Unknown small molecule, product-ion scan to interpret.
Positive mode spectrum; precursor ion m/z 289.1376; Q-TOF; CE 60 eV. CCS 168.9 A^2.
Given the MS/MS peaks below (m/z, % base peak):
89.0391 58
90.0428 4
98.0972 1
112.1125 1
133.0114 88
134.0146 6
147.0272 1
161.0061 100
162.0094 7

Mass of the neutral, [M+H]+ basis: 289.1376 - 1.0073 = 288.1303 Da
29 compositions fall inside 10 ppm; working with C16H20N2OS (+2.4 ppm; RDBE 8).
Peak-by-peak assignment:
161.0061 C9H5OS+, loss of C7H16N2
133.0114 C8H5S+, loss of C8H16N2O
Substructure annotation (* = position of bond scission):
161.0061 *C(=O)c1cc2ccccc2s1
133.0114 *c1cc2ccccc2s1
Name: N-[2-(pyrrolidin-1-yl)propyl]-1-benzothiophene-2-carboxamide; Formula: C16H20N2OS; SMILES: CC(CNC(=O)c1cc2ccccc2s1)N1CCCC1
